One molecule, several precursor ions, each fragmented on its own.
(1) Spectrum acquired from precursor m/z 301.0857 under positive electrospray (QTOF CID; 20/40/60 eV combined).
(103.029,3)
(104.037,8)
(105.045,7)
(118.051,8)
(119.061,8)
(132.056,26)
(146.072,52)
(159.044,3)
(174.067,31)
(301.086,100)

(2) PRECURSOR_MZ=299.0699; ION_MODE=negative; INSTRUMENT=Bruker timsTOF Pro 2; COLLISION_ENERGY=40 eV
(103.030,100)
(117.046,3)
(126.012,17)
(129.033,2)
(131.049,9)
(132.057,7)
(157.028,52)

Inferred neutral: 300.0784 from 301.0857 as [M+H]+, 300.0772 from 299.0699 as [M-H]-
- So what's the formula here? C15H13ClN4O
- Which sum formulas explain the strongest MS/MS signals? from the [M+H]+ precursor, 174.067 C9H8N3O+, 146.072 C8H8N3+, 132.056 C7H6N3+, 118.051 C7H6N2+, 104.037 C6H4N2+
- Connectivity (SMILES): Clc1cccc(NC(=O)CN(C)c2ccc(C#N)nc2)c1
